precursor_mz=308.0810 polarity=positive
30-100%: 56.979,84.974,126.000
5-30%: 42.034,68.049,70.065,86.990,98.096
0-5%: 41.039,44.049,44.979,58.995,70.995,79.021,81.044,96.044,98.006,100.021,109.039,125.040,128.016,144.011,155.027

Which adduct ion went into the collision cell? [M+H]+
Enter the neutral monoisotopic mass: 307.0739
Formula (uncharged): C12H13N5O3S
State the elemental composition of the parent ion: C12H14N5O3S+
What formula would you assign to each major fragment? 126.000 C5H4NOS+, 70.065 C4H8N+, 68.049 C4H6N+
Resolved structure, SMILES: Cc1nscc1C(=O)N1CCC(n2cc(C(=O)O)nn2)C1
MS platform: Orbitrap ID-X
Which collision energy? NCE 60%
